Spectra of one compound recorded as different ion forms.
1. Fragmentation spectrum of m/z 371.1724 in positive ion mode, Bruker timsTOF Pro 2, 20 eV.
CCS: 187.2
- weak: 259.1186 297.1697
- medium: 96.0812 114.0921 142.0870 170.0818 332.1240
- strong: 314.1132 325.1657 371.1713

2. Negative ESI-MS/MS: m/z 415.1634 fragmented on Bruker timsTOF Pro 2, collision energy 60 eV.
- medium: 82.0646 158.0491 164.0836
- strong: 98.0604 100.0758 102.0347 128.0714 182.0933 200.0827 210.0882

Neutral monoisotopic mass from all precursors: 370.1651 from 371.1724 as [M+H]+, 370.1652 from 415.1634 as [M+HCOO]-.
Give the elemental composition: C19H22N4O4
Can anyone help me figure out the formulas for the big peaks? from the [M+HCOO]- precursor, 210.0882 C9H12N3O3-, 182.0933 C8H12N3O2-, 128.0714 C6H10NO2-, 102.0347 C7H4N-, 98.0604 C5H8NO-
Predicted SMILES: c1(-c2noc(CN3CCCCC(O)C3=O)n2)cccc(C(=O)NCC=C)c1
Compound: 3-{5-[(3-hydroxy-2-oxoazepan-1-yl)methyl]-1,2,4-oxadiazol-3-yl}-N-(prop-2-en-1-yl)benzamide
